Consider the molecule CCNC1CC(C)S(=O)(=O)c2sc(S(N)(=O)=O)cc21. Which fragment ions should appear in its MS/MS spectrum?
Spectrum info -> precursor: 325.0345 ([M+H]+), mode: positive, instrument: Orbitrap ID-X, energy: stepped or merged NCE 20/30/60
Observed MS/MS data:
43.0179 = 4%
44.9794 = 3%
46.0651 = 47%
91.0543 = 43%
123.0264 = 13%
126.9673 = 3%
134.0187 = 17%
135.0264 = 95%
136.0342 = 19%
151.0213 = 38%
154.9622 = 4%
155.9700 = 10%
198.9884 = 100%
202.9294 = 2%
215.0074 = 12%
216.0151 = 25%
218.9483 = 14%
235.9509 = 22%
279.9776 = 5%
325.0351 = 13%
